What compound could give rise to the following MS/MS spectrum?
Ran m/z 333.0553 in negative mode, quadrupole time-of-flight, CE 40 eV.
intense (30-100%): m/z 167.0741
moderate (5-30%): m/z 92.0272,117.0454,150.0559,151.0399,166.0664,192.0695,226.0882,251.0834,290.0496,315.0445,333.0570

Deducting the [M-H]- adduct from the precursor gives 333.0553 + 1.0073 = 334.0626 Da.
Formula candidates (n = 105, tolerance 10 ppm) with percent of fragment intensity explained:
C15H14N2O5S +0.7 ppm, 100%
C15H12ClFN4O2 -2.1 ppm, 100%
C8H9ClF2N10O +2.5 ppm, 100%
Rather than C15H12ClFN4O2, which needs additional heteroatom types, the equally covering C15H14N2O5S is selected (+0.7 ppm, RDBE 10).
Consistent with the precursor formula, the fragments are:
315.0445 C15H11N2O4S-, loss of water (H2O)
290.0496 C14H12NO4S-, loss of isocyanic acid (CHNO)
117.0454 C7H5N2-, loss of C8H8O5S
92.0272 C6H4O-, loss of C9H9N2O4S
Fragment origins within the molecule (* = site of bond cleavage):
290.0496 *c1ccccc1NS(=O)(=O)c1ccc(C(=O)OC)cc1
The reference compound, COC(=O)c1ccc(S(=O)(=O)Nc2ccccc2C(N)=O)cc1, has the formula C15H14N2O5S.
